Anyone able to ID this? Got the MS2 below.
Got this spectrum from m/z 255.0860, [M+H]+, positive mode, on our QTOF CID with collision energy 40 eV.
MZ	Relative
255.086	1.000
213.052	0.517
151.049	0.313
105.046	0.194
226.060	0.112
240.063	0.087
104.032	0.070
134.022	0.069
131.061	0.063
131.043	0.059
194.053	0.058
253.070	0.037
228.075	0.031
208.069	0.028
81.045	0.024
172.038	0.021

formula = C11H9F3N4
smiles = CNc1cc(C(F)(F)F)nc(-c2ccncc2)n1
